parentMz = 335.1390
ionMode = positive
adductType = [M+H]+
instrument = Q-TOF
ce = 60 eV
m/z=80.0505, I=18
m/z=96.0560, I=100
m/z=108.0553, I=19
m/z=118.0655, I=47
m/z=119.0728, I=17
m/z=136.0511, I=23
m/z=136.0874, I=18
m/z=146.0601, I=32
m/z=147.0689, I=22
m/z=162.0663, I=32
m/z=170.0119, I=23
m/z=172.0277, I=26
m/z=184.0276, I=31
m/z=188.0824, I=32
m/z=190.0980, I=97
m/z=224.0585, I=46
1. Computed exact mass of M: 334.1309
2. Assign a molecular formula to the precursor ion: C15H20ClN6O+
3. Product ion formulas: 224.0585 C10H11ClN3O+, 190.0980 C10H12N3O+, 188.0824 C10H10N3O+, 162.0663 C8H8N3O+, 96.0560 C4H6N3+
4. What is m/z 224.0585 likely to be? C10H11ClN3O+
5. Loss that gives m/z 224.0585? C5H9N3
6. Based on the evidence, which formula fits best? C15H19ClN6O
7. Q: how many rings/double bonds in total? 9
8. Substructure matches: piperidine; aryl chloride
9. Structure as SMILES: Cn1ncc(N2CCC(c3nncn3C3CC3)CC2)c(Cl)c1=O
